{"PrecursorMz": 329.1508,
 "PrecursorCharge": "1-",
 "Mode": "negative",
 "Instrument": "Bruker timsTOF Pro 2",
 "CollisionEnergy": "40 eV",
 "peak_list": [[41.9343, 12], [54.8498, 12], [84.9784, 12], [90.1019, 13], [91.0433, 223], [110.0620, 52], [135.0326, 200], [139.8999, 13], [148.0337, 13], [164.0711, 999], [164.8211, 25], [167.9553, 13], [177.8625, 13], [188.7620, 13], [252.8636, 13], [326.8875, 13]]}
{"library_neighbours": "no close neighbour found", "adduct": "[M-H]-", "neutral_mass": "330.1580", "formula": "C18H22N2O4", "fragments": "164.0711 C9H10NO2-; 135.0326 C7H5NO2-; 110.0620 C6H8NO-; 91.0433 C6H5N-", "smiles": "CCOC(=O)c1cccc(NC(=O)C2(C(=O)NC3CC3)CCC2)c1"}
